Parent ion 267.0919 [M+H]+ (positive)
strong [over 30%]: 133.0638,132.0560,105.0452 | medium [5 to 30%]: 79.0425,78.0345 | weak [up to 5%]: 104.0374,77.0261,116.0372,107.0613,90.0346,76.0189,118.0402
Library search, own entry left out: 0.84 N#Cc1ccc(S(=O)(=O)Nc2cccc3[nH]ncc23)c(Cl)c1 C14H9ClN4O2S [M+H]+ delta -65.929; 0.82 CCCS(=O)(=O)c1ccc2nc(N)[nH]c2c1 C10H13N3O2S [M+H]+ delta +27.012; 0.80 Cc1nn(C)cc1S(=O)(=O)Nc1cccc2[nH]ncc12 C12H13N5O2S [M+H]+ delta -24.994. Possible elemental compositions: C11H14N4O2S (+3.3 ppm), C10H19ClN2O2S (-3.6 ppm), C13H15ClN2O2 (+9.1 ppm); 26 CHNOPSFCl formulas within 10 ppm. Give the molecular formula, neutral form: C11H14N4O2S. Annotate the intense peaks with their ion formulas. 132.0560 C7H6N3+; 116.0372 C7H4N2+. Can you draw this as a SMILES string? Cn1ncc2cc(S(=O)(=O)NC3(C)CC3)cnc21. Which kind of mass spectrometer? Bruker timsTOF Pro 2. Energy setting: 60 eV. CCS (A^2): 161.6.
